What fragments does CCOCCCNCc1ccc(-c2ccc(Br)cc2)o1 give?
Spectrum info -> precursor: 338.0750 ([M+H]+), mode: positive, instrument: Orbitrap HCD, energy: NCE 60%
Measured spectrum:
128.062(100)
156.057(11)
182.944(8)
206.980(4)
234.975(80)
